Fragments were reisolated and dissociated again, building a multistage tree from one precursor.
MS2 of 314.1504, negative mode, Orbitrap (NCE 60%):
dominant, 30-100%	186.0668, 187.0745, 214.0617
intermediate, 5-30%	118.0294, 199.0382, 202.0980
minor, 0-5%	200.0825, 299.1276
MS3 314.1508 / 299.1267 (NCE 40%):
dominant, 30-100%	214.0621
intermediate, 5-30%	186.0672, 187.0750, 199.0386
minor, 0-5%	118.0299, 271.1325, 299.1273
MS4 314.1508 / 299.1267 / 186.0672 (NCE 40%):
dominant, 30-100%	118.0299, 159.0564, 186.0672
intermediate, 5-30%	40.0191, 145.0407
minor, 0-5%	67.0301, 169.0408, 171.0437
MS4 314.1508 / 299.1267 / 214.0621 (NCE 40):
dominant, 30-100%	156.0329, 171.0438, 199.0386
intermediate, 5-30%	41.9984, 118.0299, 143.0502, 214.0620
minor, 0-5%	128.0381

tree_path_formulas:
C17H20N3O3-, minus CH3 gives C16H17N3O3-, minus C6H9O2 gives C10H8N3O-
C17H20N3O3-, minus CH3 gives C16H17N3O3-, minus C5H9O gives C11H8N3O2-
What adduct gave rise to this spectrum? [M-H]-. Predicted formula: C17H21N3O3. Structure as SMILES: c1(NC(=O)C2CCOCC2)cc(-c2cccc(OC)c2)nn1C.
